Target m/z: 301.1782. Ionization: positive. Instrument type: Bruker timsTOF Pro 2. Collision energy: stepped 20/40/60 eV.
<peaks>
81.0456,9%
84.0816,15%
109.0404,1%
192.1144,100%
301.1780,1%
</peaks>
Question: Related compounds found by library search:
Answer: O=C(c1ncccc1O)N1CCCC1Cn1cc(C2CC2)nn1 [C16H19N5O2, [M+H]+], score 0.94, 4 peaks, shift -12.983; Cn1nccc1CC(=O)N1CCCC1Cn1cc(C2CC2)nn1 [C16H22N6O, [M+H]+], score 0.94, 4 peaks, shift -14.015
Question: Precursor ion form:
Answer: [M+H]+
Question: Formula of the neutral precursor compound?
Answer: C15H20N6O
Question: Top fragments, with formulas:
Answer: 192.1144 C10H14N3O+; 84.0816 C5H10N+; 81.0456 C4H5N2+
Question: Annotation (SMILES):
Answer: O=C(Cc1ccn[nH]1)N1CCCC1Cn1cc(C2CC2)nn1
